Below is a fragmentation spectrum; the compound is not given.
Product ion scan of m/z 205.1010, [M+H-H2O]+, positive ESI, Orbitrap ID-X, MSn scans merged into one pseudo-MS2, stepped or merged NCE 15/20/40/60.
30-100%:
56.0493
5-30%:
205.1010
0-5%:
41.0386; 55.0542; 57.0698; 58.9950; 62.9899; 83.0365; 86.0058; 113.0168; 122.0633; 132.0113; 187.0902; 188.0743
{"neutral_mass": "222.1038", "precursor_ion": "C8H17N2O2S+", "fragments": "188.0743 C8H14NO2S+; 132.0113 C4H6NO2S+; 122.0633 C4H12NOS+; 56.0493 C3H6N+", "diagnostic_ions": "57.0698 = butyl cation", "formula": "C8H18N2O3S", "smiles": "NC(CCS(=N)(=O)CCCC)C(=O)O", "name": "l-buthionine sulfoximine"}
